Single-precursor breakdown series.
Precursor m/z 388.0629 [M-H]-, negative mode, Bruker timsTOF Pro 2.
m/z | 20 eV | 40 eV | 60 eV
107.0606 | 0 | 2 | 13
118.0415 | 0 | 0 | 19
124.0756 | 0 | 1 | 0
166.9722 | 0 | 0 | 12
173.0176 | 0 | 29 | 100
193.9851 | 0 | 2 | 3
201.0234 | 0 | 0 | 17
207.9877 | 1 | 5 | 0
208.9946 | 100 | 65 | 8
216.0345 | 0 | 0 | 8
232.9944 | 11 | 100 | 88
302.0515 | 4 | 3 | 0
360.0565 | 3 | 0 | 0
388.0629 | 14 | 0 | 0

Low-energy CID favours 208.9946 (C9H6ClN2S-), whereas high-energy CID favours 173.0176 (C9H5N2S-).
1. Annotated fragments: 208.9946 C9H6ClN2S-, 173.0176 C9H5N2S-, 118.0415 C6H4N3-, 107.0606 C6H7N2-
2. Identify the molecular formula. C17H16ClN5O2S
3. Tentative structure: CC1(Cn2cc(C(=O)Nc3nc(-c4ccccc4Cl)cs3)nn2)COC1
4. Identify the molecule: N-[4-(2-chlorophenyl)-1,3-thiazol-2-yl]-1-[(3-methyloxetan-3-yl)methyl]-1H-1,2,3-triazole-4-carboxamide
